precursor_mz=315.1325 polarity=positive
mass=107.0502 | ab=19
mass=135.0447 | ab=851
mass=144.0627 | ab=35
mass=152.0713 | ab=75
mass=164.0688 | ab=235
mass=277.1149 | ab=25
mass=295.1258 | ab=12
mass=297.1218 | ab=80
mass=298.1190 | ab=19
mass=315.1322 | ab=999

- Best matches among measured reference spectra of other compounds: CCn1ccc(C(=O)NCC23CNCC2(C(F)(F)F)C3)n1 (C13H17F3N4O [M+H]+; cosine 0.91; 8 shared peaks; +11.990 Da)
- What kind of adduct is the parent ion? [M+H]+
- Formula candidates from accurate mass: C15H17F3N2O2 (+3.2 ppm), C10H18ClF3N6 (+5.9 ppm), C18H14N6 (-8.8 ppm); 48 CHNOPSFCl formulas within 10 ppm
- Proposed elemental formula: C15H17F3N2O2
- What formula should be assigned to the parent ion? C15H18F3N2O2+
- What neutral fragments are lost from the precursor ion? H2O (water) to 297.1218
- What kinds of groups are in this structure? amide, methoxy, secondary amine, benzene ring, piperidine, pyrrolidine, trifluoromethyl
- Resolved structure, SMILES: c1(C(=O)NCC23CNCC2(C(F)(F)F)C3)cccc(OC)c1
- Instrument: Bruker timsTOF Pro 2
- Energy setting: 20 eV
- CCS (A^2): 169.3
